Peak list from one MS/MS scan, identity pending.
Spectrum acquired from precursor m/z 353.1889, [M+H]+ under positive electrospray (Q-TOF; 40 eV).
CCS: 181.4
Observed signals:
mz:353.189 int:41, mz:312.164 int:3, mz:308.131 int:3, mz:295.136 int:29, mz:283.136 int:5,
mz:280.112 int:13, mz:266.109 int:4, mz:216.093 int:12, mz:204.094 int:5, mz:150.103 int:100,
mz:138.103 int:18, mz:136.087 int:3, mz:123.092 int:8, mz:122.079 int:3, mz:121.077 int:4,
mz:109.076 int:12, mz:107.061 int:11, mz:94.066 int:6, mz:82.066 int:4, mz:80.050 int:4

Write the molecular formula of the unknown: C19H21FN6. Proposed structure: Cc1cc(CNc2ncc(C)c(-c3ccccc3F)n2)nc(N(C)C)n1.
